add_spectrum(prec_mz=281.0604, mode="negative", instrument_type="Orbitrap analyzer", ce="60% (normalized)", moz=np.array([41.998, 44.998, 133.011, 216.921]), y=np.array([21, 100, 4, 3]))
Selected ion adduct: [M+HCOO]-. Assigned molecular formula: C11H12N2O2S. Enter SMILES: CC(c1cc2ccccc2s1)N(O)C(N)=O. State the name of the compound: Zileuton.
